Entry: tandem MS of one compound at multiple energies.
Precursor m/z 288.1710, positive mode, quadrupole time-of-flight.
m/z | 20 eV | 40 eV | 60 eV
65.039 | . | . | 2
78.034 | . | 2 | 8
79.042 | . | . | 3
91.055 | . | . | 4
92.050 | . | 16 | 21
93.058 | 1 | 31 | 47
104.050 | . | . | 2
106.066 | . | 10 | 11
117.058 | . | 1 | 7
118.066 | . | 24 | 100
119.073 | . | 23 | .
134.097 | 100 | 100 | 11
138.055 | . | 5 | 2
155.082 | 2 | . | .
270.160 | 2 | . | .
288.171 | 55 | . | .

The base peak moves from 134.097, C9H12N+, at the lowest energy to 118.066, C8H8N+, at the highest.
{"adduct": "[M+H]+", "fragments": "134.097 C9H12N+, 119.073 C8H9N+, 118.066 C8H8N+, 93.058 C6H7N+, 92.050 C6H6N+", "formula": "C16H21N3O2", "smiles": "CC(C)c1cc(C(=O)NC(c2ccccn2)C(C)C)no1"}
